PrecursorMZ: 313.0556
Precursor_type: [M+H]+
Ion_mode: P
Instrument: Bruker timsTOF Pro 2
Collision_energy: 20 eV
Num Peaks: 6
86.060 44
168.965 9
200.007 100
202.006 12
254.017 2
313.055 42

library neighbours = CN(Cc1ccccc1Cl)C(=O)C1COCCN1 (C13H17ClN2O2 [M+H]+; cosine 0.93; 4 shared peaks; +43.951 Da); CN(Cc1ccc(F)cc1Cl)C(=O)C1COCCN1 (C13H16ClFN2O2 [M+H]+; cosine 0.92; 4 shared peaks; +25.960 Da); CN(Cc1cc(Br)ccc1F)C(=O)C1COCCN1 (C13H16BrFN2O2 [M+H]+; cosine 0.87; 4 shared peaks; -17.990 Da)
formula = C13H17BrN2O2
precursor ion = C13H18BrN2O2+
groups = amide, alcohol, secondary amine, benzene ring, pyrrolidine, aryl bromide
smiles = CN(Cc1ccccc1Br)C(=O)C1CC(O)CN1
